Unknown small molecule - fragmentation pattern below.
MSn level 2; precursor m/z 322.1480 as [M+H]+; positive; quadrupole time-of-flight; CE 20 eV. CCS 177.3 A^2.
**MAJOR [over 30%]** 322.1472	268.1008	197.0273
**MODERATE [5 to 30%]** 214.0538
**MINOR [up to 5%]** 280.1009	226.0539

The [M+H]+ assignment implies a neutral mass of 322.1480 - 1.0073 = 321.1407 Da.
Mass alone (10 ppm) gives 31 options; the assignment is C17H23NO3S, error +2.7 ppm, RDBE 7.
Subformula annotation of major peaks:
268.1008 C13H18NO3S+, loss of C4H6
214.0538 C9H12NO3S+, loss of C8H12
197.0273 C9H9O3S+, loss of C8H15N
The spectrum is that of N,N-dicyclobutyl-3-methanesulfonyl-4-methylbenzamide, C17H23NO3S, SMILES Cc1ccc(C(=O)N(C2CCC2)C2CCC2)cc1S(C)(=O)=O.
